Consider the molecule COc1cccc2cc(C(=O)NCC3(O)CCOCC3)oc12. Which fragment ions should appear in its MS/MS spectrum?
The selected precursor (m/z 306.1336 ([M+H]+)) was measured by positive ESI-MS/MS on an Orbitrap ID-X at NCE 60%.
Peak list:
41.0384 4
43.0177 8
55.0176 2
67.0539 5
69.0695 15
79.0539 10
89.0382 6
91.0539 4
97.0645 47
117.0332 10
119.0489 20
121.0646 2
135.0439 4
147.0439 2
175.0390 100
